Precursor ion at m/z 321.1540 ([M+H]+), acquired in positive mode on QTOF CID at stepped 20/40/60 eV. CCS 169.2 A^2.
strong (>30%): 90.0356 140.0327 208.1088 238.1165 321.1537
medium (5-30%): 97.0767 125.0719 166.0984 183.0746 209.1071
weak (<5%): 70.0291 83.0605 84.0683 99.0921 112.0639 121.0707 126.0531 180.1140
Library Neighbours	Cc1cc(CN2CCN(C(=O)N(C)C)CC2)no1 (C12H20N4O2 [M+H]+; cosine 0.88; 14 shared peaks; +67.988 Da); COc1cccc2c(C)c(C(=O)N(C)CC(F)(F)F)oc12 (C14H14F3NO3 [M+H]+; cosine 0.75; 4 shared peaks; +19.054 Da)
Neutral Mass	320.1460
Candidate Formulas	C14H23F2N2O2P (+0.6 ppm), C13H19F3N4O2 (+2.2 ppm), C15H26ClFN2S (-6.9 ppm), C11H18F6N4 (+9.9 ppm); 35 CHNOPSFCl formulas within 10 ppm
Formula	C13H19F3N4O2
Name	N-methyl-4-[(5-methyl-1,2-oxazol-3-yl)methyl]-N-(2,2,2-trifluoroethyl)piperazine-1-carboxamide
Smiles	Cc1cc(CN2CCN(C(=O)N(C)CC(F)(F)F)CC2)no1
